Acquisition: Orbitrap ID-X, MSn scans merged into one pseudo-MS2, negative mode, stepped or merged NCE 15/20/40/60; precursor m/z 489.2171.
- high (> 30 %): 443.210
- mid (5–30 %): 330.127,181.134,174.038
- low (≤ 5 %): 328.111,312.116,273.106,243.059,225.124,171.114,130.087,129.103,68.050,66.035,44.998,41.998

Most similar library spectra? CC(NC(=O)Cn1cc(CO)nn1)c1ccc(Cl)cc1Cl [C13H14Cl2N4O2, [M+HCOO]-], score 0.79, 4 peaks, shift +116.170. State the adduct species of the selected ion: [M+HCOO]-. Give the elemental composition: C23H32N4O3S. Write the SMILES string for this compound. Cc1ncsc1-c1ccc(C(C)NC(=O)C2CC(O)CN2C(=O)C(N)C(C)(C)C)cc1. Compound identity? E3 ligase Ligand 1A.
